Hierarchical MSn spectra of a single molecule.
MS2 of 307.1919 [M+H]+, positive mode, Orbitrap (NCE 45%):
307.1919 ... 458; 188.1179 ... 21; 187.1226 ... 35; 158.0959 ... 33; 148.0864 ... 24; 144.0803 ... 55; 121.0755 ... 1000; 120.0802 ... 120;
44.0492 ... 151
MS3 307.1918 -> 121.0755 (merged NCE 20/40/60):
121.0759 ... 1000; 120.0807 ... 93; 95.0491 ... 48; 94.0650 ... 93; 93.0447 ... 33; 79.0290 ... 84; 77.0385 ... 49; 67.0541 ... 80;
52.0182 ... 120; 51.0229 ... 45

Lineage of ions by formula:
C19H23N4+ -(C12H14N2)-> C7H9N2+
Q: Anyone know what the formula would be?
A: C19H22N4
Q: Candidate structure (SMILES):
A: c1ccc(N2CC3CN(c4cc(C5CC5)ncn4)CC3C2)cc1
